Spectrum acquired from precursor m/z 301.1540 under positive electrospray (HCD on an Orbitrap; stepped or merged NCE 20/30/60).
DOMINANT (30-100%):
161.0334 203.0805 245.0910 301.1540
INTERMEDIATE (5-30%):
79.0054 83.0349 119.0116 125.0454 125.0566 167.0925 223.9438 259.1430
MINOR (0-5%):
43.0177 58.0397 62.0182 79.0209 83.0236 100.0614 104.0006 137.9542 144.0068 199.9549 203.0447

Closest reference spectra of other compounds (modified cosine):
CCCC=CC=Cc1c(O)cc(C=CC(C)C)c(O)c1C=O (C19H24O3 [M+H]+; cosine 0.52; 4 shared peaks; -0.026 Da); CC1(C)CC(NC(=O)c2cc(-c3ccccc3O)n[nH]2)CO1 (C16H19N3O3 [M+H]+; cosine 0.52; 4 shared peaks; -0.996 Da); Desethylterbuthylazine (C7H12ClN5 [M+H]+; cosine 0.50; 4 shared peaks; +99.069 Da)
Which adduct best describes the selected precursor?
[M+H]+
Which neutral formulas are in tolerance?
C12H21ClN6O (+0.6 ppm), C17H20N2O3 (-2.2 ppm), C9H22ClFN6O2 (-3.2 ppm); 15 CHNOPSFCl formulas within 5 ppm
Neutral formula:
C12H21ClN6O
What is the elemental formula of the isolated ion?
C12H22ClN6O+
Annotated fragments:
259.1430 C10H20ClN6+, 245.0910 C8H14ClN6O+, 203.0805 C6H12ClN6+, 203.0447 C5H8ClN6O+, 83.0236 C3H3N2O+
SMILES:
CCCCN(NC(C)=O)c1nc(Cl)nc(NC(C)C)n1
